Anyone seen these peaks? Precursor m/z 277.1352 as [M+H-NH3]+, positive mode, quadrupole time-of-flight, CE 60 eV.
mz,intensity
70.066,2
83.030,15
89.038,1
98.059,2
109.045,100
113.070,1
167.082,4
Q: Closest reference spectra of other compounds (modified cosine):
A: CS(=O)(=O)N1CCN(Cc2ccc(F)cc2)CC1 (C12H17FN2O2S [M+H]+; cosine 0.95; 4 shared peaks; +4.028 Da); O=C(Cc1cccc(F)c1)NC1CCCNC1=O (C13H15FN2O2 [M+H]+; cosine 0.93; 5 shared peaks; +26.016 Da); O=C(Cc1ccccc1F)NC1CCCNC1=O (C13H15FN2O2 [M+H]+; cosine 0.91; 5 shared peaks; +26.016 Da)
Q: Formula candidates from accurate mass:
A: C8H20FN9S (-0.6 ppm), C15H20FN3O2 (+1.8 ppm), C18H19N3O (+5.7 ppm), C10H23N5O3S (+7.9 ppm); 14 CHNOPSFCl formulas within 10 ppm
Q: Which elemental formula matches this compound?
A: C15H20FN3O2
Q: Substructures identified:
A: amide, urea, benzene ring, pyrrolidine, aryl fluoride
Q: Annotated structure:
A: CC(Cc1cccc(F)c1)C(=O)NC1CCN(C(N)=O)C1
